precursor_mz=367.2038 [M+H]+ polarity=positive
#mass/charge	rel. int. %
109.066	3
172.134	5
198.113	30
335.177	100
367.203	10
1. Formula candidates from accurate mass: C19H27FN2O4 (+2.8 ppm), C19H30N2O3S (-3.3 ppm), C22H26N2O3 (+6.0 ppm), C14H30N4O5S (+7.7 ppm); 49 CHNOPSFCl formulas within 10 ppm
2. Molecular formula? C19H27FN2O4
3. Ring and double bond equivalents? 7
4. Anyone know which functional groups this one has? methoxy, urea, benzene ring, aryl fluoride
5. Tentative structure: COC(CNC(=O)N1CCOCC2(CCOCC2)C1)c1ccc(F)cc1
6. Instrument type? Bruker timsTOF Pro 2
7. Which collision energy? 20 eV
8. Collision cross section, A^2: 181.4
